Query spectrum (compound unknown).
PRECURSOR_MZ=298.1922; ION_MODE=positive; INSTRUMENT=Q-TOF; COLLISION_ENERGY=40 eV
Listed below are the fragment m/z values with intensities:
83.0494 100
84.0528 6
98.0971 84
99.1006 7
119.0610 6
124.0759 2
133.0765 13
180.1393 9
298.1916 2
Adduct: [M+H]+
What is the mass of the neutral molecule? 297.1841
Which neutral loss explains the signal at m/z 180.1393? C7H6N2
Deduce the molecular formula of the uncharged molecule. C18H23N3O
Present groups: amide; benzene ring; piperidine; imidazole
Elucidated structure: CC1CC1C(=O)N1CCCC(Cn2cnc3ccccc32)C1
